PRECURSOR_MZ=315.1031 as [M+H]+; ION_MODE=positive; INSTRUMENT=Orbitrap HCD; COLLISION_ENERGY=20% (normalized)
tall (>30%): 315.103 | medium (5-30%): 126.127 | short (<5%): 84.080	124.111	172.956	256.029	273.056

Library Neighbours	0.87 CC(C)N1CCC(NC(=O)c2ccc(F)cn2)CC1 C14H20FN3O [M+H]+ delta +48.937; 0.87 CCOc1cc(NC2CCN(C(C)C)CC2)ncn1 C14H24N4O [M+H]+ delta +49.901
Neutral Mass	314.0953
Candidate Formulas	C15H20Cl2N2O (+1.8 ppm), C14H20ClN2O2P (+2.3 ppm), C10H22N2O5S2 (-3.8 ppm); 29 CHNOPSFCl formulas within 5 ppm
Formula	C15H20Cl2N2O
Fragments	126.127 C8H16N+; 84.080 C5H10N+
Smiles	C(C)(C)N1CCC(NC(=O)c2c(Cl)cccc2Cl)CC1
